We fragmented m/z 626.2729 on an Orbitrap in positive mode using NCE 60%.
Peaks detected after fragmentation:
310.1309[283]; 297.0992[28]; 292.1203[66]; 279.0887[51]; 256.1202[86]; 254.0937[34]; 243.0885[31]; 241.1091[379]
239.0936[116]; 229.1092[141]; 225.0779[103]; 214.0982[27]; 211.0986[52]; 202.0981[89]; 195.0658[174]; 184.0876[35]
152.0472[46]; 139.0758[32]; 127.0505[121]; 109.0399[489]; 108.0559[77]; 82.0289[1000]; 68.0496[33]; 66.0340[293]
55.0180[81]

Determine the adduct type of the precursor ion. [M+H]+
Monoisotopic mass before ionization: 625.2649
Formula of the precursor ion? C33H36N7O6+
Formula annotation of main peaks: 310.1309 C16H16N5O2+; 292.1203 C16H14N5O+; 256.1202 C13H14N5O+; 241.1091 C13H13N4O+; 239.0936 C13H11N4O+; 195.0658 C10H11O4+; 108.0559 C5H6N3+; 55.0180 C3H3O+
Calculated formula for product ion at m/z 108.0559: C5H6N3+
Product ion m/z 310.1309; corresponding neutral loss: C17H20N2O4
Neutral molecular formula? C33H35N7O6
Number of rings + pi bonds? 20
Compound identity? CHMFL-BMX-078
Suggested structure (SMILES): C=CC(=O)Nc1cc(Nc2ncc(C(=O)Nc3cc(NC(=O)c4cc(OC)c(OC)c(OC)c4)ccc3C)c(NC)n2)ccc1C
